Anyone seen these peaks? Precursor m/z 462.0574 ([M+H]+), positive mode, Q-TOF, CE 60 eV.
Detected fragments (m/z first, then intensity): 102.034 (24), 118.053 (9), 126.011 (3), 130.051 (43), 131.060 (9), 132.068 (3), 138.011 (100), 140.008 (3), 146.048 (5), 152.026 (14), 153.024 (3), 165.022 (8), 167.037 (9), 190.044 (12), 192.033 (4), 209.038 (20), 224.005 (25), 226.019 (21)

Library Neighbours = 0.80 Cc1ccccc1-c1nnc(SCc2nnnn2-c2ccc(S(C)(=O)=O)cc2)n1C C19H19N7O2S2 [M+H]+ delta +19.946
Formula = C18H16ClN7O2S2
Smiles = Cn1c(SCc2nnnn2-c2ccc(S(C)(=O)=O)cc2)nnc1-c1ccccc1Cl
